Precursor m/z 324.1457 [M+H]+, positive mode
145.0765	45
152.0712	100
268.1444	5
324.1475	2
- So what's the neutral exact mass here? 323.1382
- What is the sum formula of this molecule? C17H17N5O2
- Key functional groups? amide; alcohol; benzene ring; pyridine
- SMILES: CCc1cnccc1C(=O)Nc1ccc(-n2cc(CO)nn2)cc1
- MS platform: Bruker timsTOF Pro 2
- CE: 20 eV
- CCS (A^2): 188.2
